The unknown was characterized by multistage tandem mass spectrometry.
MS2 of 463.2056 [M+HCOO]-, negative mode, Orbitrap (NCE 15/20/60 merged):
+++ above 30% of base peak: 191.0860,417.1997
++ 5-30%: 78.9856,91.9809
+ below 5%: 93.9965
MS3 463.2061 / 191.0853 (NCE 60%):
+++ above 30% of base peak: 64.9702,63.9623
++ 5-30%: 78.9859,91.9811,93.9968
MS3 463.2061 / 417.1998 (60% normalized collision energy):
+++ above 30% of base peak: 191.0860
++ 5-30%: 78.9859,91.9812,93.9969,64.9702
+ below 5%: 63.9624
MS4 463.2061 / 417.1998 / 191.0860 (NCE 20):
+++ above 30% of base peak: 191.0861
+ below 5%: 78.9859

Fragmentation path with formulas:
C19H35N4O5S2-, minus C12H20N2O3S gives C7H15N2O2S-
C19H35N4O5S2-, minus CH2O2 gives C18H33N4O3S2-, minus C11H18N2OS gives C7H15N2O2S-
Question: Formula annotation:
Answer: C18H34N4O3S2
Question: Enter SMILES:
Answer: CS(=O)(=O)NCC1CCCCN1C(=O)NCC1(N2CCSCC2)CCCC1
